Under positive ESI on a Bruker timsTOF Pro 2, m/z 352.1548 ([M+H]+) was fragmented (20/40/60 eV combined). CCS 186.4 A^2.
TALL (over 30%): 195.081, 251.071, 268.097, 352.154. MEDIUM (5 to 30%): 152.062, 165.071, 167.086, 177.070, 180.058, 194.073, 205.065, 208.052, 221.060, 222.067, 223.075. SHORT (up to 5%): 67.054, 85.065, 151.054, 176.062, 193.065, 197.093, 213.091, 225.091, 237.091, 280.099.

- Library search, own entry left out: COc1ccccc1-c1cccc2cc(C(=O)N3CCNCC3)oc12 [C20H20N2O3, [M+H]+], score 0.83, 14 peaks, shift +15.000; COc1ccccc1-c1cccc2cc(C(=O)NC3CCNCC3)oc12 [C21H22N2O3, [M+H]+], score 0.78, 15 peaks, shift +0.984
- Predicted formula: C21H21NO4
- Give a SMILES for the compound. N(C(=O)c1cc2cccc(-c3ccccc3OC)c2o1)C1CCOCC1
